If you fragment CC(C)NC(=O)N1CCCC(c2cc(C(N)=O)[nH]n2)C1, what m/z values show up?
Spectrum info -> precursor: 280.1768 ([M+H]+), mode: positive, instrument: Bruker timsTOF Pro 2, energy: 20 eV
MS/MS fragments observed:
165.1032	6	C9H13N2O+
177.1028	15
178.0981	24	C9H12N3O+
195.1245	40	C9H15N4O+
204.0776	54	C10H10N3O2+
221.1040	100	C10H13N4O2+
263.1507	18	C13H19N4O2+
280.1763	33	C13H22N5O2+
CCS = 167.7
